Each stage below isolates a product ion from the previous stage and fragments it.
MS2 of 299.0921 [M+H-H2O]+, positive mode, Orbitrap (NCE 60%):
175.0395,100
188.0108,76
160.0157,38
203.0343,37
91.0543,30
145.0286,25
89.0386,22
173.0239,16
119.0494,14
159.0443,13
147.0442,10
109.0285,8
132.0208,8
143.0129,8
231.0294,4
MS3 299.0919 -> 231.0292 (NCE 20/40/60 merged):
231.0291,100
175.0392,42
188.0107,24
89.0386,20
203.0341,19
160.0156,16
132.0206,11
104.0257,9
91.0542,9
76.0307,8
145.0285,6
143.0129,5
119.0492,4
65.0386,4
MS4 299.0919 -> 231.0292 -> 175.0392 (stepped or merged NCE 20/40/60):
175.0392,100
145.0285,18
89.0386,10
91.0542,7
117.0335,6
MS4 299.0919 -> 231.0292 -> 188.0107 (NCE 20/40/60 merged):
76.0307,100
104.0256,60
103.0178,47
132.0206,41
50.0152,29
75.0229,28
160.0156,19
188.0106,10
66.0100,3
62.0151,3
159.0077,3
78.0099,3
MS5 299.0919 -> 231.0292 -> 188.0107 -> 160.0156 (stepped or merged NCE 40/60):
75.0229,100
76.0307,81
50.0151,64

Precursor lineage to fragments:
C17H15O5+ -(C5H8)-> C12H7O5+ -(C2O2)-> C10H7O3+
C17H15O5+ -(C5H8)-> C12H7O5+ -(C2H3O)-> C10H4O4+ -(CO)-> C9H4O3+
Question: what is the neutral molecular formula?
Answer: C17H16O6
Question: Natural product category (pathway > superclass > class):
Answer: Shikimates and Phenylpropanoids / Coumarins
Question: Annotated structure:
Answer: C=C(C)C(O)COc1c2ccoc2c(OC)c2oc(=O)ccc12
Question: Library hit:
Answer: Apaensin
